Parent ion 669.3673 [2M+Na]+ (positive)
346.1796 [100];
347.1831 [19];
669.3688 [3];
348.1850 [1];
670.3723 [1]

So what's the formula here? C21H25NO2
Calculated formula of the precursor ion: C42H50N2NaO4+
Instrument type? Bruker timsTOF Pro 2
CE: stepped 20/40/60 eV
Collision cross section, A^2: 250.1
